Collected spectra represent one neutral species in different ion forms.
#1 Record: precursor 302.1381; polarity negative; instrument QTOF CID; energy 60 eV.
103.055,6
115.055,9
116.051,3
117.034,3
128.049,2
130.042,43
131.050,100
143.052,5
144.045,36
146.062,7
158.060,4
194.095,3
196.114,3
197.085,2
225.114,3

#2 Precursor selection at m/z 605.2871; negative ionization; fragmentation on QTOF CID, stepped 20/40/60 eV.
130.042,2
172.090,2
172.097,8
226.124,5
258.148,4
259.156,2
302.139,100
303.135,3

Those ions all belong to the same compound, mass 303.1454 from 302.1381 as [M-H]-, 303.1472 from 605.2871 as [2M-H]-.
- Molecular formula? C17H21NO4
- Label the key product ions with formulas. from the [M-H]- precursor, 146.062 C9H8NO-; 144.045 C9H6NO-; 131.050 C9H7O-; 130.042 C9H6O-; 115.055 C9H7-
- Give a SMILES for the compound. COCC1(C(=O)O)CCCN(C(=O)C2Cc3ccccc32)C1
